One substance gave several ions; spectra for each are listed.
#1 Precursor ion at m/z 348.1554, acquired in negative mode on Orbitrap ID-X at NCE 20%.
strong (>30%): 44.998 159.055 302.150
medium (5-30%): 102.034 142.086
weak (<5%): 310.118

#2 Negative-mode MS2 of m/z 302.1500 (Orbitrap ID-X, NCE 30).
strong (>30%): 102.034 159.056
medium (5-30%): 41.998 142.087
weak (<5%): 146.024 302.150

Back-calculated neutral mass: 303.1572 from 348.1554 as [M+HCOO]-, 303.1573 from 302.1500 as [M-H]-.
{"formula": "C16H21N3O3", "fragments": "from the [M-H]- precursor, 159.056 C9H7N2O-, 142.087 C7H12NO2-, 41.998 CNO-", "smiles": "CCC(C)C(CO)NC(=O)c1nn(C)c(=O)c2ccccc12"}
